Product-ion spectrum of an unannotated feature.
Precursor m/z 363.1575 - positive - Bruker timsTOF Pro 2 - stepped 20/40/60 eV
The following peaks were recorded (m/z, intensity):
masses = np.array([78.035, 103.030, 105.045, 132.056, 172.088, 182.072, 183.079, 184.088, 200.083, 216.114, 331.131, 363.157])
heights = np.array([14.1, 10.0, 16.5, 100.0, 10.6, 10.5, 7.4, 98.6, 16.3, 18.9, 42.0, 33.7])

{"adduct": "[M+H]+", "formula": "C19H18N6O2", "smiles": "COC1(c2nc(-c3ccccn3)no2)CCN(c2ncccc2C#N)CC1"}
